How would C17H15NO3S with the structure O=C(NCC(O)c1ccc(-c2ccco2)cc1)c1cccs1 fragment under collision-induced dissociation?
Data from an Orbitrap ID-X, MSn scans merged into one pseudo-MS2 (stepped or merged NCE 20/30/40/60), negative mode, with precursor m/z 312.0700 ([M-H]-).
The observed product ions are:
mass/charge	41.003	41.998	82.996	84.009	115.055	125.040	143.050	168.012	187.040	200.071	228.066	312.069
RelativeIntensity	10	50	29	24	14	10	100	8	23	38	40	42
label	C2HO-	CNO-	C4H3S-	C3H2NO2-	C9H7-	C10H5-	C10H7O-	C7H6NO2S-	-	C12H10NO2-	C13H10NO3-	C17H14NO3S-
